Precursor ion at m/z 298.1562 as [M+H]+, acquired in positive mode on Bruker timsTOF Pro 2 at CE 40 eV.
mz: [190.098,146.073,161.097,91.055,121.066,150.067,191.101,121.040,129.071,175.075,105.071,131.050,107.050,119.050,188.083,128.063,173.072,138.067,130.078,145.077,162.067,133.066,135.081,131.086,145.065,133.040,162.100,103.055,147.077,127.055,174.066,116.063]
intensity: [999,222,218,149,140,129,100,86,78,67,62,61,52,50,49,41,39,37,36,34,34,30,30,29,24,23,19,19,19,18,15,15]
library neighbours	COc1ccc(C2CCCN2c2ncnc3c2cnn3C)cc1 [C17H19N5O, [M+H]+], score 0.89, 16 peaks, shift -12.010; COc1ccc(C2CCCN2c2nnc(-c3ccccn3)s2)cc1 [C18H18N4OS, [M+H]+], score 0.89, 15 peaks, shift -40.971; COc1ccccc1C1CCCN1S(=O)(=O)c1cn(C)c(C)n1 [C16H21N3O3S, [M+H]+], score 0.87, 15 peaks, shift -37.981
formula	C17H19N3O2
fragments	190.098 C10H12N3O+; 161.097 C11H13O+; 150.067 C7H8N3O+; 146.073 C8H8N3+; 129.071 C10H9+; 121.066 C8H9O+; 121.040 C6H5N2O+; 91.055 C7H7+
smiles	COc1ccc(C2CCCN2c2cc(C(N)=O)ccn2)cc1
